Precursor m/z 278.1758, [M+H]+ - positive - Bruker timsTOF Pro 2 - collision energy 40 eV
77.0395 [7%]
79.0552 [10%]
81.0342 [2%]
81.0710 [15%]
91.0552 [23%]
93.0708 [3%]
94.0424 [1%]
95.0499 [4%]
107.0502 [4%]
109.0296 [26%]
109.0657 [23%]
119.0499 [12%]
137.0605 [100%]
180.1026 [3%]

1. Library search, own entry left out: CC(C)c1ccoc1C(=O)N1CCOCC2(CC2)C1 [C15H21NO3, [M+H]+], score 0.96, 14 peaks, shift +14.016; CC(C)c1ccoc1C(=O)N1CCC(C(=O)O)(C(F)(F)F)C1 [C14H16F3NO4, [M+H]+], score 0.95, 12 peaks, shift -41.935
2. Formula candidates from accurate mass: C16H23NO3 (+2.6 ppm), C14H25F2NS (+3.4 ppm), C14H20FN5 (-6.3 ppm), C10H24N5O2P (+6.4 ppm), C9H20FN7O2 (+8.2 ppm); 9 CHNOPSFCl formulas within 10 ppm
3. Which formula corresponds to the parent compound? C16H23NO3
4. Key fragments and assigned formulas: 137.0605 C8H9O2+, 109.0296 C6H5O2+, 91.0552 C7H7+
5. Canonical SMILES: C1CN(C(=O)c2occc2C(C)C)C(CC2CC2)CO1
